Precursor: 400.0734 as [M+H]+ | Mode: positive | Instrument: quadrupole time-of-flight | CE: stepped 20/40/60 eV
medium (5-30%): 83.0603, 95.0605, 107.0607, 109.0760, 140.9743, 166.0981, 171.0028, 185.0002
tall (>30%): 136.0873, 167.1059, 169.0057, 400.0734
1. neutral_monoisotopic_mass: 399.0656
2. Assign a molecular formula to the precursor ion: C16H19ClN3O5S+
3. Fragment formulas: 169.0057 C8H6ClO2+; 166.0981 C8H12N3O+; 140.9743 C6H2ClO2+; 136.0873 C7H10N3+; 109.0760 C6H9N2+
4. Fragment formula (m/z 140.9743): C6H2ClO2+
5. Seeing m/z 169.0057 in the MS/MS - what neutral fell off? C8H13N3O3S
6. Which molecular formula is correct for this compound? C16H18ClN3O5S
7. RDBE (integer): 9
8. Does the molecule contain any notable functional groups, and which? sulfonamide; benzene ring; morpholine; pyrazole; aryl chloride
9. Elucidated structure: Cn1cc(C2CN(S(=O)(=O)c3cc4c(cc3Cl)OCCO4)CCO2)cn1
